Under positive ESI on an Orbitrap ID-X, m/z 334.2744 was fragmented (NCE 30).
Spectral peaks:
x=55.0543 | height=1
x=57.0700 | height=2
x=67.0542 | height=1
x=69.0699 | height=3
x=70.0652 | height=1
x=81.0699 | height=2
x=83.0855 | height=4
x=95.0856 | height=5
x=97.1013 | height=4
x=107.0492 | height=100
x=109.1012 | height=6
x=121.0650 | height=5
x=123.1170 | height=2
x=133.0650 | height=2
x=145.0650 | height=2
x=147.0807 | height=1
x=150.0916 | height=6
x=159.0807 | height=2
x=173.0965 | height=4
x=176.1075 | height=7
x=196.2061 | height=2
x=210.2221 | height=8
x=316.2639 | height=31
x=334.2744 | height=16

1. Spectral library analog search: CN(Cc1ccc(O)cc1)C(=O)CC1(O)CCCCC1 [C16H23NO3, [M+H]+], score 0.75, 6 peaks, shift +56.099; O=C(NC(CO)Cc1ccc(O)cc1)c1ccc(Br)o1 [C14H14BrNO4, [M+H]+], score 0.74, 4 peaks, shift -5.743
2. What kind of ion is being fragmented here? [M+H]+
3. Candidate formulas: C14H35N7S (-1.0 ppm), C21H35NO2 (+1.0 ppm), C18H36FNO3 (-2.4 ppm); 4 CHNOPSFCl formulas within 5 ppm
4. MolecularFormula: C21H35NO2
5. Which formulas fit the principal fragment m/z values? 316.2639 C21H34NO+, 210.2221 C14H28N+, 176.1075 C11H14NO+, 150.0916 C9H12NO+, 107.0492 C7H7O+
6. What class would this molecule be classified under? Benzenoids > Benzene and substituted derivatives > Phenethylamines
7. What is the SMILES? CCC(C)CC(C)C=CCCC(O)C(Cc1ccc(O)cc1)NC
8. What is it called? 4-[(E)-3-Hydroxy-8,10-dimethyl-2-(methylamino)dodec-6-enyl]phenol
9. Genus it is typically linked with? Pseudallescheria
